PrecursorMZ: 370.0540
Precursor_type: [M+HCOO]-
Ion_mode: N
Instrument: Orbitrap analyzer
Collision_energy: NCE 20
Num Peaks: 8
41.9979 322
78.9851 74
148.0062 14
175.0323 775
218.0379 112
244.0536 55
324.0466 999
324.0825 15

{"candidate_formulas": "C11H15ClF2N3O2P (-0.2 ppm), C13H15N3O3S2 (+1.0 ppm), C16H11F4NS (+3.0 ppm), C12H11F4NO5 (-4.7 ppm); 44 CHNOPSFCl formulas within 5 ppm", "formula": "C13H15N3O3S2", "diagnostic_ions": "41.9979 = cyanate", "smiles": "CS(=O)(=O)CCNC(=O)Nc1cc(-c2ccccc2)ns1"}
